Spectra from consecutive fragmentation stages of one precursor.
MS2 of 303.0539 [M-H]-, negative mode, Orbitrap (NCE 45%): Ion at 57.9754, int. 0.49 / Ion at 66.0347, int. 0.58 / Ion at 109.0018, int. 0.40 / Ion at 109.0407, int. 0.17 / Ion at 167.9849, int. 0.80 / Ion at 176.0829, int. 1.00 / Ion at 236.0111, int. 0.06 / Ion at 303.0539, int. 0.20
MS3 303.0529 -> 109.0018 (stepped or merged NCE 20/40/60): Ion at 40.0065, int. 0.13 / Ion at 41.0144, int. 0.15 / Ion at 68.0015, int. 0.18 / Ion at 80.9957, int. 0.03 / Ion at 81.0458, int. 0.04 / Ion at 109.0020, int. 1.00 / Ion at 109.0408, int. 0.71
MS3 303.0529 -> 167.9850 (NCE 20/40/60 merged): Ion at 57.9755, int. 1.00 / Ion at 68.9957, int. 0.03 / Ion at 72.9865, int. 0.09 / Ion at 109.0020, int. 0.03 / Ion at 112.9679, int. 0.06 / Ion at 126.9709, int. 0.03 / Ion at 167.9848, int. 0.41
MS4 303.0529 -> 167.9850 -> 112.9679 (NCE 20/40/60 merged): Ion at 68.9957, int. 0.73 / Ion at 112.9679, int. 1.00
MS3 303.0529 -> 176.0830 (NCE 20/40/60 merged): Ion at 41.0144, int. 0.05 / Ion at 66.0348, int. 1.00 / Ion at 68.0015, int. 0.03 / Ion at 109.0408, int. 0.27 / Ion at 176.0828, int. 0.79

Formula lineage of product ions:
C11H10F3N4OS- -(C8H9NO)-> C3HF3N3S- -(CHN3)-> C2F3S-
Formula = C11H11F3N4OS
Name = 4-(1H-pyrrol-1-yl)-N-[5-(trifluoromethyl)-1,3,4-thiadiazol-2-yl]butanamide
Smiles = C(F)(F)(F)c1nnc(NC(=O)CCCn2cccc2)s1
